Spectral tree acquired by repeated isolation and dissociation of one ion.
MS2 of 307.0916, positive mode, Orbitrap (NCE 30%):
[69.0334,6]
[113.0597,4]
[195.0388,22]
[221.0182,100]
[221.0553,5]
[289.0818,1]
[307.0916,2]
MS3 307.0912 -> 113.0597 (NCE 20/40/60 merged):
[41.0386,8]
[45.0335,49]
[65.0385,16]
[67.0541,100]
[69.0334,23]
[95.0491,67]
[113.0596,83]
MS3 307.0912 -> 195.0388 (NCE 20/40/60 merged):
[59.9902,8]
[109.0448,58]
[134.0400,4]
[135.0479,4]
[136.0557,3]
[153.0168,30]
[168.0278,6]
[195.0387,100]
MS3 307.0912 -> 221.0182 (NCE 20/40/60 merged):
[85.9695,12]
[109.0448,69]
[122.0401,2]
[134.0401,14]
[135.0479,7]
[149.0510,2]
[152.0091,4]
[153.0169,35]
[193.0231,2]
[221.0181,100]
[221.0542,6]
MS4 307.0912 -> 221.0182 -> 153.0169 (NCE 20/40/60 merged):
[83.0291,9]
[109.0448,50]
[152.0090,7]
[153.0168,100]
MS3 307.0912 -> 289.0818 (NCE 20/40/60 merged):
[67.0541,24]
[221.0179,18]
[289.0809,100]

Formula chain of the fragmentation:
C15H16FN2O2S+ -(C9H7FN2S)-> C6H9O2+
C15H16FN2O2S+ -(C6H8O2)-> C9H8FN2S+
C15H16FN2O2S+ -(C5H10O)-> C10H6FN2OS+
C15H16FN2O2S+ -(H2O)-> C15H14FN2OS+
How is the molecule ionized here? [M+H]+
Provide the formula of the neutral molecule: C15H15FN2O2S
Proposed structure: CC1OCCC1C(=O)Nc1ncc(-c2ccc(F)cc2)s1
